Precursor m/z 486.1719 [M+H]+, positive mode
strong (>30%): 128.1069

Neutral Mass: 485.1630
Candidate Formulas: C14H34ClFN5O6PS (+1.3 ppm), C18H32NO12P (-3.3 ppm), C24H25ClFN5O3 (+3.4 ppm), C15H28ClF4N5O6 (-3.7 ppm); 149 CHNOPSFCl formulas within 5 ppm
Formula: C24H25ClFN5O3
Fragments: 128.1069 C7H14NO+
Smiles: C=CC(=O)Nc1cc2c(Nc3ccc(F)c(Cl)c3)ncnc2cc1OCCCN1CCOCC1
Name: Canertinib
Instrument: Orbitrap ID-X
Collision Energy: 20% (normalized)
